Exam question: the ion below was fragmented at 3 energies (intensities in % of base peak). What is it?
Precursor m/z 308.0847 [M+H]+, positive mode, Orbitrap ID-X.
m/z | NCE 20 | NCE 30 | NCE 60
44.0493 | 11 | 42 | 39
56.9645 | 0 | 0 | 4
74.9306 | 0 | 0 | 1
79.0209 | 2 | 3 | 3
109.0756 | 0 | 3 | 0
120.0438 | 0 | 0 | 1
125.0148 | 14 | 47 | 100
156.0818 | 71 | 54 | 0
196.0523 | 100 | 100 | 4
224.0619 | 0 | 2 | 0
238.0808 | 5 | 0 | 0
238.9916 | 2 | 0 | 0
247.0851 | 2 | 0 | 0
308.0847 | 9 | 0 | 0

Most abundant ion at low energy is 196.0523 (C10H11ClNO+); at high energy it is 125.0148 (C7H6Cl+).
Which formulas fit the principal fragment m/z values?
196.0523 C10H11ClNO+, 156.0818 C8H11FNO+, 125.0148 C7H6Cl+, 44.0493 C2H6N+
Deduce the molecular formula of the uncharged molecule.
C16H15ClFNO2
Structural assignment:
O=C(Cc1ccc(Cl)cc1)NCCOc1ccc(F)cc1
